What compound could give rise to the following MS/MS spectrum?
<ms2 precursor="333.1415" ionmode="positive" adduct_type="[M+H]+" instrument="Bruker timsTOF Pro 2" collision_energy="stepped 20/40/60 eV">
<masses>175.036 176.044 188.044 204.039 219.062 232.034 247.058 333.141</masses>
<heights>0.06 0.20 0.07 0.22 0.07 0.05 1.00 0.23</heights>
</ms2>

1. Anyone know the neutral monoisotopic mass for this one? 332.1336
2. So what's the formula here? C18H18F2N2O2
3. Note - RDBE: 10
4. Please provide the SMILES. COc1ccc(-c2ccc(C(=O)N3CCC(N)C3)c(F)c2)c(F)c1
